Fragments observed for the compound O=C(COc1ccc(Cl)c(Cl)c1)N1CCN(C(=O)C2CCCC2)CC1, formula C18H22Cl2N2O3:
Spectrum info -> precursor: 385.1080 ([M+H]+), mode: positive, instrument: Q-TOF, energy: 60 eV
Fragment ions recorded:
69.069:999 68.049:422 146.957:232 86.059:112 85.077:107 85.053:99 111.016:88 87.090:86 110.997:82 174.978:82
Ion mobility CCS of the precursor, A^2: 182.0
